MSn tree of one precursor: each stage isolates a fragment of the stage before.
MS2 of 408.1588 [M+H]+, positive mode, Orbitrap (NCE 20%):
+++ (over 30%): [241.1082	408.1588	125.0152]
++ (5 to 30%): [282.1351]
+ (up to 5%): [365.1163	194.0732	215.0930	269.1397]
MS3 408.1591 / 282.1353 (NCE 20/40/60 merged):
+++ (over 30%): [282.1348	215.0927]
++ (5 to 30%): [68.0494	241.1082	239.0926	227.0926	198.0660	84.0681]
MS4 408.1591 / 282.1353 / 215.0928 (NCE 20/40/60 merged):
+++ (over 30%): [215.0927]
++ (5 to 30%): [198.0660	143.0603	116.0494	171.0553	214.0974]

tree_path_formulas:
C22H23ClN5O+, minus C7H7Cl gives C15H16N5O+, minus C4H5N gives C11H11N4O+
Deduce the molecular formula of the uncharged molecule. C22H22ClN5O. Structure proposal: c1(CN2CCN(c3ncnc4c3oc3nc(C)cc(C)c34)CC2)ccc(Cl)cc1.
